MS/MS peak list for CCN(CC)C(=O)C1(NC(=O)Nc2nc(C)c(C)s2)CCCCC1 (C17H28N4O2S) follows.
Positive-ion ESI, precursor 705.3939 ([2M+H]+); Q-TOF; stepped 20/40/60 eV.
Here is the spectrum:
mass/charge;Height;Ion
98.097;343;C6H12N+
155.028;133;C6H7N2OS+
252.117;42;C12H18N3OS+
280.112;999;C13H18N3O2S+
353.201;150;C17H29N4O2S+
